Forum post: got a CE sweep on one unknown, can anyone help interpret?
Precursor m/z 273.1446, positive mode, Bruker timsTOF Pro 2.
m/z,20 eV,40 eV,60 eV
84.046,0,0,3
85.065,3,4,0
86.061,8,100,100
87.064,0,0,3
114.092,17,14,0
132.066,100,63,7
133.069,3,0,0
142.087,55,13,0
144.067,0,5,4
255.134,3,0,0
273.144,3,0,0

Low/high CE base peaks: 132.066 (C5H10NO3+) / 86.061 (C4H8NO+).
ADDUCT	[M+H]+
FRAGMENTS	142.087 C7H12NO2+, 132.066 C5H10NO3+, 114.092 C6H12NO+, 86.061 C4H8NO+
FORMULA	C12H20N2O5
SMILES	CC(C)(C)C(=O)NCC(=O)N1CCOC(C(=O)O)C1
